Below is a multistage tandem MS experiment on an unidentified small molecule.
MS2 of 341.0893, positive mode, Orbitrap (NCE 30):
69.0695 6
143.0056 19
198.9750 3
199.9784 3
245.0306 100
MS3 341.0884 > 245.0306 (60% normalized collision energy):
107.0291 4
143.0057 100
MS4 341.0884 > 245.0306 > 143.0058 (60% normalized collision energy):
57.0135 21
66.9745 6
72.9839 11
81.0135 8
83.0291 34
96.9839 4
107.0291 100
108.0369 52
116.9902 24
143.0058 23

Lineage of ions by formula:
C16H19ClFN2OS+ -(C6H8O)-> C10H11ClFN2S+ -(C3H6N2S)-> C7H5ClF+
adduct	[M+H]+
formula	C16H18ClFN2OS
smiles	O=C(C1CCCC1)N1CCN=C1SCc1c(F)cccc1Cl
